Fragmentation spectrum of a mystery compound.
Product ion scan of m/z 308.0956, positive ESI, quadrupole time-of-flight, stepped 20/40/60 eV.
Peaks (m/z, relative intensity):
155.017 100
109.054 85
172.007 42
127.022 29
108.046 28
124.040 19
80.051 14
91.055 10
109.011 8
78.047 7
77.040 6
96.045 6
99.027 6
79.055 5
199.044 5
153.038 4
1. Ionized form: [M+H]+
2. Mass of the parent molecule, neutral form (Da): 307.0878
3. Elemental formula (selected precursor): C15H18NO4S+
4. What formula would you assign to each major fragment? 172.007 C6H6NO3S+, 155.017 C7H7O2S+, 127.022 C6H7OS+, 109.054 C6H7NO+, 108.046 C6H6NO+
5. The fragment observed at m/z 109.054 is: C6H7NO+
6. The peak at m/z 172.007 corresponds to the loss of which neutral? C9H12O
7. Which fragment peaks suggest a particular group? 77.040 = phenyl
8. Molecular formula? C15H17NO4S
9. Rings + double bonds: 8
10. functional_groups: phenol, aniline nitrogen, sulfonamide, benzene ring
11. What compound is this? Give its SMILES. CCOc1ccc(C)cc1S(=O)(=O)Nc1cccc(O)c1
